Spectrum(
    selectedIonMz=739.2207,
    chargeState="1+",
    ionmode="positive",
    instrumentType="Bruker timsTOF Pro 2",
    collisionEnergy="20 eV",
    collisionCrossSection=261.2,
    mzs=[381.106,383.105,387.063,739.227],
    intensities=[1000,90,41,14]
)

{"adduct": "[2M+Na]+", "formula": "C16H20F2N2O3S"}
